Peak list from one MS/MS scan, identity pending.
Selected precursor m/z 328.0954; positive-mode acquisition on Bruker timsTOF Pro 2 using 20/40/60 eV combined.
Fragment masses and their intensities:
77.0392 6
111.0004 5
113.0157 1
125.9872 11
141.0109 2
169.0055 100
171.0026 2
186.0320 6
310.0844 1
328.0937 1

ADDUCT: [M+H]+
NEUTRAL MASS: 327.0874
FRAGMENTS: 169.0055 C8H6ClO2+; 125.9872 C6H3ClO+; 77.0392 C6H5+
DIAGNOSTIC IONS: 77.0392 = phenyl
FORMULA: C15H18ClNO5
SMILES: COc1ccc(C(=O)NC2(CC(=O)O)CCOCC2)c(Cl)c1
